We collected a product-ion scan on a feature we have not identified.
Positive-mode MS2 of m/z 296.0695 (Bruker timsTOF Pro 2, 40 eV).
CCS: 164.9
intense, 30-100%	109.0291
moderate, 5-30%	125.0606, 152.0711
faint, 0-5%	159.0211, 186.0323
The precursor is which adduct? [M+H]+. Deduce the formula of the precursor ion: C14H15ClNO4+. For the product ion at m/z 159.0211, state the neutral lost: C7H7NO2. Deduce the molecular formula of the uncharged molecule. C14H14ClNO4. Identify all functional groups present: amide; methoxy; benzene ring; furan; aryl chloride. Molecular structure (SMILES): COc1cc(Cl)c(NC(=O)c2ccoc2C)cc1OC.
